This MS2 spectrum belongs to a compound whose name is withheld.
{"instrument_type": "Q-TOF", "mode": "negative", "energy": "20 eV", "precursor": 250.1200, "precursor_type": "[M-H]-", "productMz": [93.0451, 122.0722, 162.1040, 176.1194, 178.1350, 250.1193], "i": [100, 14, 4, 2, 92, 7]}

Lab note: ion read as [M-H]-, so M = 250.1200 + 1.0073 = 251.1273 Da.
For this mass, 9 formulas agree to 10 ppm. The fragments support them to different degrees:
C12H17N3O3 +1.1 ppm, 100%
C10H19F2N3S +2.0 ppm, 97%
C10H22NO4P -5.4 ppm, 100%
C11H22ClNO3 -6.2 ppm, 93%
Tied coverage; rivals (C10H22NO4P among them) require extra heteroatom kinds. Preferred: C12H17N3O3, +1.1 ppm, RDBE 6.
Assign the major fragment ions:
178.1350 C10H16N3-, loss of C2O3
162.1040 C9H12N3-, loss of C3H4O3
122.0722 C6H8N3-, loss of C6H8O3
93.0451 C5H5N2-, loss of C7H11NO3
Top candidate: 2-[N-(butan-2-yl)-1-(2-methylpyrimidin-4-yl)formamido]acetic acid, C12H17N3O3, SMILES CCC(C)N(CC(=O)O)C(=O)c1ccnc(C)n1
